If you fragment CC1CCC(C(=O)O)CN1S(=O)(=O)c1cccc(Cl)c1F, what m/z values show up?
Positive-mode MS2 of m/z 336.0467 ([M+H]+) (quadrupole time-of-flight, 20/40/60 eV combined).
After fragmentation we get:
mz,intensity,formula
79.0548,2,C6H7+
81.0704,5,C6H9+
82.0656,3,C5H8N+
96.0814,2,C6H10N+
97.0653,3,C6H9O+
97.0886,2,C6H11N+
108.9844,7,C6H2Cl+
109.0650,6,C7H9O+
110.0611,3,
128.0711,8,C6H10NO2+
128.9905,40,C6H3ClF+
156.9967,16,
192.9524,34,C6H3ClFO2S+
221.9787,9,C7H6ClFNO2S+
235.9945,7,C8H8ClFNO2S+
290.0418,100,C12H14ClFNO2S+
318.0366,8,C13H14ClFNO3S+
CCS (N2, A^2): 163.4
